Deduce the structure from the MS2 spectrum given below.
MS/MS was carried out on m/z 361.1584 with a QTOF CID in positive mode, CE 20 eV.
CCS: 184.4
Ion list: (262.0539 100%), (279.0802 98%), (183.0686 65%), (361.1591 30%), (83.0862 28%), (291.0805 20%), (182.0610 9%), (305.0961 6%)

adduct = [M+H]+
formula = C19H24N2O3S
smiles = CC(NCc1cccnc1Oc1cccc(S(C)(=O)=O)c1)C1(C)CC1
